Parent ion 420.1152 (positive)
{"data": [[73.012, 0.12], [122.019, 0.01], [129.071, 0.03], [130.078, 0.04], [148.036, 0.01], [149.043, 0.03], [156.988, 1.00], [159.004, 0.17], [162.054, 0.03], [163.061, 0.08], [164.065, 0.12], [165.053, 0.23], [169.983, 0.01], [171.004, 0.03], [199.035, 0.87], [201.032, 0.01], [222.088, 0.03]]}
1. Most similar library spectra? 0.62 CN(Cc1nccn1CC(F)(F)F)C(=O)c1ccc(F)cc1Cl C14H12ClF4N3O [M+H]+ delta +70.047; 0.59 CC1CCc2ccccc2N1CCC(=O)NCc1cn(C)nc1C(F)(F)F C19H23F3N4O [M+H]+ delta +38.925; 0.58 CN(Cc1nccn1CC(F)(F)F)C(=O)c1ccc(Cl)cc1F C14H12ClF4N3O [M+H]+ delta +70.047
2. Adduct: [M+H]+
3. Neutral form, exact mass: 419.1070
4. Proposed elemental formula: C20H22ClN3O3S
5. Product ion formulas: 199.035 C10H12ClS+, 164.065 C10H12S+, 159.004 C7H8ClS+, 156.988 C7H6ClS+, 73.012 C3H5S+
6. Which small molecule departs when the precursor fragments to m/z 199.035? C10H11N3O3
7. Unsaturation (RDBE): 11
8. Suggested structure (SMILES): COc1cccc(-c2nnc(NCc3c(Cl)cccc3SC(C)C)o2)c1OC
9. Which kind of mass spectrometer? Bruker timsTOF Pro 2
10. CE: 40 eV
11. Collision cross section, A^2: 200.2
